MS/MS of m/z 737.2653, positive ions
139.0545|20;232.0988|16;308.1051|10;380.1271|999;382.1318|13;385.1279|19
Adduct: [2M+Na]+
Formula: C20H20FNO4
Groups: amide, methoxy, benzene ring, furan, aryl fluoride
Smiles: COc1ccc2c(CC(=O)N(C)Cc3ccc(OC)c(F)c3)coc2c1
Name: N-[(3-fluoro-4-methoxyphenyl)methyl]-2-(6-methoxy-1-benzofuran-3-yl)-N-methylacetamide
Instrument: Bruker timsTOF Pro 2
Collision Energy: 60 eV
Ccs: 253.4
